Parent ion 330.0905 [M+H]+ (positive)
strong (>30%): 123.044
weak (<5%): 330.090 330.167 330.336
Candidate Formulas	C16H15N3O3S (-0.6 ppm), C11H22Cl2N3O2P (+1.7 ppm), C12H18ClF2NO5 (-2.8 ppm), C11H18F3N3OS2 (-3.4 ppm); 37 CHNOPSFCl formulas within 5 ppm
Formula	C16H15N3O3S
Smiles	c1(C(=O)N2CC(c3nc(-c4ccsc4)no3)C2)cc(C)oc1C
Instrument	Orbitrap ID-X
Collision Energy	NCE 20
